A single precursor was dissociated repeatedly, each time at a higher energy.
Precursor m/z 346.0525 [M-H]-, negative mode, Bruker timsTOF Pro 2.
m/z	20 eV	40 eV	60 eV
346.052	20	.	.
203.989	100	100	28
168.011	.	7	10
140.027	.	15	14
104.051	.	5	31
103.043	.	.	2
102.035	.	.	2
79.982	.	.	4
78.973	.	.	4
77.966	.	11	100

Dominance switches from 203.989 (C7H7ClNO2S-) to 77.966 (NO2S-) across the collision energy range.
1. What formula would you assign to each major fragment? 203.989 C7H7ClNO2S-, 168.011 C7H6NO2S-, 104.051 C7H6N-, 77.966 NO2S-
2. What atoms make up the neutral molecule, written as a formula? C14H18ClNO5S
3. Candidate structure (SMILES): Cc1ccc(S(=O)(=O)NC2(CC(=O)O)CCOCC2)c(Cl)c1
4. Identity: 2-[4-(2-chloro-4-methylbenzenesulfonamido)oxan-4-yl]acetic acid
